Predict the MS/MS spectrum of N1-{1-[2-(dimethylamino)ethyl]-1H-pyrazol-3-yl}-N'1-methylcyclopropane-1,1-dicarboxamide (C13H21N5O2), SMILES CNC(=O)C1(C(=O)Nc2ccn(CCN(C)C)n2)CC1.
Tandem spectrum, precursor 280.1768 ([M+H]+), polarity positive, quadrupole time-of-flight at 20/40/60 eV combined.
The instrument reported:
major [30-100%]: m/z 72.0802	280.1770	181.1078	126.0550	155.1313
moderate [5-30%]: m/z 140.0698	112.0392	69.0320	70.0648	136.0521	178.0607	210.1092
CCS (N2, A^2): 137.5
